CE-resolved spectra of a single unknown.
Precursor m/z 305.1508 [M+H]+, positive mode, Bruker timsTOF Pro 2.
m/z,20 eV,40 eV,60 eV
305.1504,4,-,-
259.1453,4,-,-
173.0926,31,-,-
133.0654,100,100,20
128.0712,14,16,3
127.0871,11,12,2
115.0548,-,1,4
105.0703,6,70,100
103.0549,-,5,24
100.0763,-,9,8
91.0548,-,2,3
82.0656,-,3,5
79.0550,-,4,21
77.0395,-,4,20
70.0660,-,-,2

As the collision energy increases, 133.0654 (C9H9O+) gives way to 105.0703 (C8H9+) as the dominant ion.
FRAGMENTS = 173.0926 C7H13N2O3+; 133.0654 C9H9O+; 128.0712 C6H10NO2+; 127.0871 C6H11N2O+; 105.0703 C8H9+; 103.0549 C8H7+; 79.0550 C6H7+; 77.0395 C6H5+
FORMULA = C16H20N2O4
SMILES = O=C(CN1CCCC1C(=O)O)NC1CCOc2ccccc21
